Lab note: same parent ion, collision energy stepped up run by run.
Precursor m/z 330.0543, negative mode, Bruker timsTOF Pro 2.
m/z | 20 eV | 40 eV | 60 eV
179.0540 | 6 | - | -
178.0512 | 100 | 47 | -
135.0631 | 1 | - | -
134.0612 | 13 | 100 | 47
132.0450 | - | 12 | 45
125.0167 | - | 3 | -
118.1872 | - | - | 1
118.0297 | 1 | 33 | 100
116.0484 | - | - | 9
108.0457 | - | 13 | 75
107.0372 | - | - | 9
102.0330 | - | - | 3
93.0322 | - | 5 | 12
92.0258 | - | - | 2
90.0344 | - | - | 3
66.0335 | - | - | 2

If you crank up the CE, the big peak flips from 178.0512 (C9H8NO3-) to 118.0297 (C7H4NO-).
Q: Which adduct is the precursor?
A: [M-H]-
Q: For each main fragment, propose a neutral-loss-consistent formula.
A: 178.0512 C9H8NO3-, 134.0612 C8H8NO-, 132.0450 C8H6NO-, 118.0297 C7H4NO-, 108.0457 C6H6NO-
Q: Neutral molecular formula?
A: C17H14ClNO4
Q: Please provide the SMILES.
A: O=C(O)C1CN(C(=O)Cc2ccccc2Cl)c2ccccc2O1
